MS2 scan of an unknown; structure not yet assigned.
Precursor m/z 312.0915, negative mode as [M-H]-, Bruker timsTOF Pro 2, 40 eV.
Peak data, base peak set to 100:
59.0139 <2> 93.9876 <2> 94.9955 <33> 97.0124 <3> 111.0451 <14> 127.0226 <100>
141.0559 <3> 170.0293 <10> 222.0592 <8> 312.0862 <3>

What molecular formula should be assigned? C14H19NO5S. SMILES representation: COCc1csc(C(=O)NC2(CC(=O)O)CCOCC2)c1.
